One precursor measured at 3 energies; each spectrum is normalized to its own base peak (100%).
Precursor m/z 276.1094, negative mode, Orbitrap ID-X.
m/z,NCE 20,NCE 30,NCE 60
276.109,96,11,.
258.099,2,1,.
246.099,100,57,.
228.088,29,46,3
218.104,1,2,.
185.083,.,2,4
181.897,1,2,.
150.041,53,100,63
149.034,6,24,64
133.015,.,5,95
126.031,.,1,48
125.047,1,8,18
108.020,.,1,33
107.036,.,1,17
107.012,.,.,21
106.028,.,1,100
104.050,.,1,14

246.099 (C11H12N5O2-) rules the low-energy spectrum, and 106.028 (C4H2N4-) rules the high-energy one.
- How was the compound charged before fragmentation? [M-H]-
- Assign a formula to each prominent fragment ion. 246.099 C11H12N5O2-; 228.088 C11H10N5O-; 150.041 C5H4N5O-; 149.034 C5H3N5O-; 133.015 C5HN4O-; 107.036 C4H3N4-; 106.028 C4H2N4-
- Predicted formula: C12H15N5O3
- Class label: Nucleoside and nucleotide analogues
- Suggested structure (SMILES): C=C1C(CO)C(O)CC1n1cnc2c(=O)nc(N)[nH]c21
- Identified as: Entecavir
